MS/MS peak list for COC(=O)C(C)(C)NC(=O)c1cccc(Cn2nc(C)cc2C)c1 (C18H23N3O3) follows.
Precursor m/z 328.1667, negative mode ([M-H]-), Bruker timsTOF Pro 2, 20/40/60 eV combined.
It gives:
328.1683;28 / 296.1392;69 / 268.1473;43 / 252.1487;65 / 185.1080;20 / 95.0615;100
